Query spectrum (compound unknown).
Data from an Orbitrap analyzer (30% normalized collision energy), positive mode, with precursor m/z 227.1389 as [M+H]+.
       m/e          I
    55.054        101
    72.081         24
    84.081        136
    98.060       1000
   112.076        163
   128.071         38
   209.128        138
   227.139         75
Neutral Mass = 226.1317
Precursor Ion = C11H19N2O3+
Neutral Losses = H2O (water) to 209.128
Formula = C11H18N2O3
Name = 1-(pyrrolidine-1-carbonyl)piperidine-3-carboxylic acid
Smiles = N1(C(=O)N2CCCC2)CCCC(C(=O)O)C1
